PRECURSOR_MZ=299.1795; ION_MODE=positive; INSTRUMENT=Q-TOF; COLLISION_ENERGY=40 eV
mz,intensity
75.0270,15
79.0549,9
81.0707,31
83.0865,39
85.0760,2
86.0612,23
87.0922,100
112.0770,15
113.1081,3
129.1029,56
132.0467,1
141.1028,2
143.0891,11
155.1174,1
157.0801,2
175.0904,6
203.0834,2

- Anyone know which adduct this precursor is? [M+H]+
- Formula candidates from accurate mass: C15H26N2O2S (+2.4 ppm), C14H28ClFO3 (+3.8 ppm), C13H28FO4P (+4.4 ppm); 20 CHNOPSFCl formulas within 10 ppm
- Composition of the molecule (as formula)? C15H26N2O2S
- Label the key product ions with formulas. 143.0891 C8H15S+; 129.1029 C6H13N2O+; 112.0770 C6H10NO+; 87.0922 C4H11N2+; 86.0612 C4H8NO+; 83.0865 C6H11+; 81.0707 C6H9+; 75.0270 C3H7S+
- Enter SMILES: C1CN(C(C)=O)CCN1C(=O)C(C)SCC1CCCC1
